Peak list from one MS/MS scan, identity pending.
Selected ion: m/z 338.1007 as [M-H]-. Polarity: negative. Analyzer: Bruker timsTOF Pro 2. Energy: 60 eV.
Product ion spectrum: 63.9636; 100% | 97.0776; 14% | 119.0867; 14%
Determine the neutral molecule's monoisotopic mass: 339.1075. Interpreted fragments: 119.0867 C9H11-, 63.9636 O2S-. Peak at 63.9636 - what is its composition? O2S-. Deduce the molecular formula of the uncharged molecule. C15H21N3O2S2. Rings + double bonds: 7. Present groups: sulfone, benzene ring. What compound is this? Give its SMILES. Cc1cccc(C)c1CS(=O)(=O)c1nnc(NCC(C)C)s1.
